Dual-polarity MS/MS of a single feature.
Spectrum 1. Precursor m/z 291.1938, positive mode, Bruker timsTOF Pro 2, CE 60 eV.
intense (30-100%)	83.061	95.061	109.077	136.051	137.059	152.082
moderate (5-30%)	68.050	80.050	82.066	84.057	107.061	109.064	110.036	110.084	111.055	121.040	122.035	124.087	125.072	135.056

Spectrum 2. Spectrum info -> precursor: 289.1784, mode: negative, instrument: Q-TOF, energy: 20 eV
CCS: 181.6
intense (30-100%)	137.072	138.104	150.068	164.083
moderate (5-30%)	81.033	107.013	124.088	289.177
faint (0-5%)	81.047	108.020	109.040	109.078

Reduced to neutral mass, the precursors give 290.1865 from 291.1938 as [M+H]+; 290.1857 from 289.1784 as [M-H]-.
Top-ranked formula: C14H22N6O. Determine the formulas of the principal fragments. from the [M+H]+ precursor, 152.082 C7H10N3O+, 136.051 C6H6N3O+, 109.077 C6H9N2+, 95.061 C5H7N2+, 83.061 C4H7N2+. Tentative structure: Cc1nn(C)c(C)c1NC(=O)Nc1cnn(CC(C)C)c1.
